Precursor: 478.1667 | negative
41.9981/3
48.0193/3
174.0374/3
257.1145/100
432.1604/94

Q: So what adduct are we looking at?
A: [M+HCOO]-
Q: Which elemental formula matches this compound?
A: C22H23N7OS
Q: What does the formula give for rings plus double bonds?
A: 15
Q: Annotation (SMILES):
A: Cc1cc(C)n(-c2cc(NCCNC(=O)c3sc(-c4ccccc4)nc3C)ncn2)n1
Q: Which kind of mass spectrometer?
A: Orbitrap ID-X
Q: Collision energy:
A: 20% (normalized)
